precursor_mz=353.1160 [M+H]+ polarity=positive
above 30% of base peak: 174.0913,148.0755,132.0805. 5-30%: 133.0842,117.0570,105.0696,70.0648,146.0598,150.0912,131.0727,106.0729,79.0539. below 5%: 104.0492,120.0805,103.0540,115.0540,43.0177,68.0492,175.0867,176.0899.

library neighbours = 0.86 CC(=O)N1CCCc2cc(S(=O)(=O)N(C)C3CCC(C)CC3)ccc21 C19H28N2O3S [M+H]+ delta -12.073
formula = C16H20N2O5S
smiles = C=CCN(CC(=O)O)S(=O)(=O)c1ccc2c(c1)CCCN2C(C)=O
instrument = Orbitrap ID-X
collision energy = 60% (normalized)
